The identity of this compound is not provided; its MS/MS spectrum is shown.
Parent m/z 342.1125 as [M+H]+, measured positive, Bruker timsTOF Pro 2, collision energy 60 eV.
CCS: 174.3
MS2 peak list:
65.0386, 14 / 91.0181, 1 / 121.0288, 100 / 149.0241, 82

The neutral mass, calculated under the [M+H]+ assumption, is 342.1125 - 1.0073 = 341.1052 Da.
Accurate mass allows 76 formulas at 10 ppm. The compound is C14H19N3O5S (+2.0 ppm, 7 rings plus double bonds).
Fragment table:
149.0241 C8H5O3+, loss of C6H15N3O2S
121.0288 C7H5O2+, loss of C7H15N3O3S
65.0386 C5H5+, loss of C9H15N3O5S
Likely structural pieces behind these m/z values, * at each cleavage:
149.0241 *C(=O)c1ccc2c(c1)OCO2
121.0288 *c1ccc2c(c1)OCO2
The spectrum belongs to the C14H19N3O5S compound CN(C)S(=O)(=O)N1CCN(C(=O)c2ccc3c(c2)OCO3)CC1.
